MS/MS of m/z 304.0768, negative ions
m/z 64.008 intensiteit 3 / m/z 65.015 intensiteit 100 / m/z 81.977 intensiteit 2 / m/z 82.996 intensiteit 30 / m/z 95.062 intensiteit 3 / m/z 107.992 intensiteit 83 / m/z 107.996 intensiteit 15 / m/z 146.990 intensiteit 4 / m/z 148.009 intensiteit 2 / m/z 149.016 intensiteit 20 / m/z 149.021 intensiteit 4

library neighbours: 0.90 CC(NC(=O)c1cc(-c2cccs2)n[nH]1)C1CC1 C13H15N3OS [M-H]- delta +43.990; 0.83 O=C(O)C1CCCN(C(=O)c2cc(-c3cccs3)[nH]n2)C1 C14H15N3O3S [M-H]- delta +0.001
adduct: [M-H]-
candidate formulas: C8H14F3N3O6 (+2.0 ppm), C14H15N3O3S (+2.2 ppm), C9H21FNO5PS (-7.0 ppm); 51 CHNOPSFCl formulas within 10 ppm
formula: C14H15N3O3S
fragments: 149.016 C7H5N2S-; 82.996 C4H3S-; 65.015 C3HN2-; 64.008 C3N2-
smiles: O=C(c1cc(-c2cccs2)[nH]n1)N(CCC(=O)O)C1CC1
name: 3-{N-cyclopropyl-1-[5-(thiophen-2-yl)-1H-pyrazol-3-yl]formamido}propanoic acid
instrument: Bruker timsTOF Pro 2
collision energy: 60 eV
ccs: 172.5
